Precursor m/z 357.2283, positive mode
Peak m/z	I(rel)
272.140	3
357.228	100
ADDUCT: [M+H]+
CANDIDATE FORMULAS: C20H28N4O2 (-0.6 ppm), C15H31F3N4S (-3.2 ppm), C19H32O6 (+3.2 ppm); 17 CHNOPSFCl formulas within 5 ppm
FORMULA: C20H28N4O2
FRAGMENTS: 272.140 C15H18N3O2+
GROUPS: amide, piperidine, furan, pyrimidine
NAME: N-CYCLOPENTYL-1-{2,5,6-TRIMETHYLFURO[2,3-D]PYRIMIDIN-4-YL}PIPERIDINE-3-CARBOXAMIDE
SMILES: Cc1nc(N2CCCC(C(=O)NC3CCCC3)C2)c2c(C)c(C)oc2n1
INSTRUMENT: Orbitrap ID-X
COLLISION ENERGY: NCE 20
